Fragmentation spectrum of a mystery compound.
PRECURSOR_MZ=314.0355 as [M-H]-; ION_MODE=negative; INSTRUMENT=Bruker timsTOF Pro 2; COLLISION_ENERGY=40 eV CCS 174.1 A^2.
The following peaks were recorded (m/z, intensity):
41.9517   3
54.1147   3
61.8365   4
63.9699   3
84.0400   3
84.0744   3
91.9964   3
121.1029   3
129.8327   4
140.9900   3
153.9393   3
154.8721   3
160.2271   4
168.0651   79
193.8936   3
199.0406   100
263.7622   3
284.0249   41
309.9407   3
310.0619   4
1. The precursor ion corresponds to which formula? C14H14Cl2NO3-
2. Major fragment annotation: 284.0249 C13H12Cl2NO2-
3. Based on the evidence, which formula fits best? C14H15Cl2NO3
4. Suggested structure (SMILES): O=C(O)C1CCC(NC(=O)c2c(Cl)cccc2Cl)CC1
5. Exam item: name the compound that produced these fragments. 4-(2,6-dichlorobenzamido)cyclohexane-1-carboxylic acid
